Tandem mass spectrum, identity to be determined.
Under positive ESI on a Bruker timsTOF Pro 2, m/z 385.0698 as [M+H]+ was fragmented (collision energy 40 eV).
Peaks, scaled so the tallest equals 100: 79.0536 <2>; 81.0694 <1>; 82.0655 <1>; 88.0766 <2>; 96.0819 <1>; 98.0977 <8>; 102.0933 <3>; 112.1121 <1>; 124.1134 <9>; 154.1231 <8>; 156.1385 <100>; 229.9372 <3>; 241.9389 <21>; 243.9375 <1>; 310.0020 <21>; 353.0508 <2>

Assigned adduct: [M+H]+. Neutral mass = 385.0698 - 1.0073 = 384.0625 Da.
Allowing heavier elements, C15H21BrN4OS fits at +1.5 ppm (RDBE 7).
My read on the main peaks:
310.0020 C12H13BrN3S+, loss of C3H9NO
241.9389 C7H5BrN3S+, loss of C8H17NO
156.1385 C9H18NO+, loss of C6H4BrN3S
154.1231 C9H16NO+, loss of C6H6BrN3S
124.1134 C8H14N+, loss of C7H8BrN3OS
98.0977 C6H12N+, loss of C9H10BrN3OS
The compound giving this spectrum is 6-bromo-N-{[1-(2-methoxyethyl)piperidin-4-yl]methyl}thieno[3,2-d]pyrimidin-4-amine, C15H21BrN4OS, SMILES COCCN1CCC(CNc2ncnc3cc(Br)sc23)CC1.
